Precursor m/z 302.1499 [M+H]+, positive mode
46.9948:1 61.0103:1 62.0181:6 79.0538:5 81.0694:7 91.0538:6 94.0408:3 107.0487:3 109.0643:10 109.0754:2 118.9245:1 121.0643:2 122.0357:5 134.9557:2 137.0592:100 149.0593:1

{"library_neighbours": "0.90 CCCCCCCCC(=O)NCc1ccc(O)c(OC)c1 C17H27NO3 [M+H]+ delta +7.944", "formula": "C16H19N3O3", "fragments": "137.0592 C8H9O2+, 109.0643 C7H9O+, 91.0538 C7H7+, 81.0694 C6H9+, 79.0538 C6H7+", "diagnostic_ions": "91.0538 = benzyl/tropylium", "smiles": "COc1cccc(CNCc2cccnc2)c1OCC(N)=O", "instrument": "Orbitrap ID-X", "collision_energy": "NCE 60"}
